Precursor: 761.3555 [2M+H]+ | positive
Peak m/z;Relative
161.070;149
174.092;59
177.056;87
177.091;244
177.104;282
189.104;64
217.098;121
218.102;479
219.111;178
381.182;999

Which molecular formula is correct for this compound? C22H24N2O4. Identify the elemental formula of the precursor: C44H49N4O8+. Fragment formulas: 381.182 C22H25N2O4+; 219.111 C12H15N2O2+; 177.104 C10H13N2O+; 177.091 C11H13O2+; 161.070 C9H9N2O+. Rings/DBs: 12. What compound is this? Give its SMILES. CN1C(=O)CCc2cc(NC(=O)COc3cccc4c3OC(C)(C)C4)ccc21. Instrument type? Bruker timsTOF Pro 2. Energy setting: 60 eV. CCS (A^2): 284.5.
